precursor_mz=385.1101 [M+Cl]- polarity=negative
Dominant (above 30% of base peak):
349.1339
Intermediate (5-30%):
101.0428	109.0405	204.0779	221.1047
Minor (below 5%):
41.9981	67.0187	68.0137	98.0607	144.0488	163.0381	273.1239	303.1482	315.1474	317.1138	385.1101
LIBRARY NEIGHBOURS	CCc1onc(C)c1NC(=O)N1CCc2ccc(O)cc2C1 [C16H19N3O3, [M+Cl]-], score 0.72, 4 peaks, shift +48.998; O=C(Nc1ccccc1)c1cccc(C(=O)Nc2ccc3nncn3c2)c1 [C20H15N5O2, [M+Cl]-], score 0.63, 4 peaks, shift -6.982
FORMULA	C16H22N4O3S
NEUTRAL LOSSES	ClH (hydrogen chloride) to 349.1339
SMILES	Cc1nc(C(=O)N2CCC(NC(=O)C3CCCSC3)C2)cc(=O)[nH]1
INSTRUMENT	Orbitrap ID-X, MSn scans merged into one pseudo-MS2
COLLISION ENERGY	merged NCE 15/20/40/60
